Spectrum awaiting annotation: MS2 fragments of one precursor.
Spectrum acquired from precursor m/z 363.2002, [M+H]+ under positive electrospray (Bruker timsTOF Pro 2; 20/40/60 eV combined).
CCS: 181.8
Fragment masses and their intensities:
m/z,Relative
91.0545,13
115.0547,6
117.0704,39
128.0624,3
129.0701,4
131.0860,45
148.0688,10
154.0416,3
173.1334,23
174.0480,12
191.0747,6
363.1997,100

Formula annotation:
C19H24F2N4O
What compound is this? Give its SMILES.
CC1(C)CCC(CNC(=O)Nc2ccn(CC(F)F)n2)c2ccccc21
